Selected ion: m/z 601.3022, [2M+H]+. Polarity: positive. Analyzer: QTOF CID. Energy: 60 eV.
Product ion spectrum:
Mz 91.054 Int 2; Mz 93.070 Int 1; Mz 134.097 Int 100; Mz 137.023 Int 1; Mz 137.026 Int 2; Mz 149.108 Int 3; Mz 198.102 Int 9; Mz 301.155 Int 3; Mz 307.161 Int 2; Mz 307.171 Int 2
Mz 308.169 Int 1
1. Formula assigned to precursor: C34H41N4O6+
2. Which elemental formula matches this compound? C17H20N2O3
3. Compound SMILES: C(c1cccc(N(C)C)c1)N(C)C(=O)c1cc(O)cc(O)c1
4. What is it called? N-{[3-(dimethylamino)phenyl]methyl}-3,5-dihydroxy-N-methylbenzamide
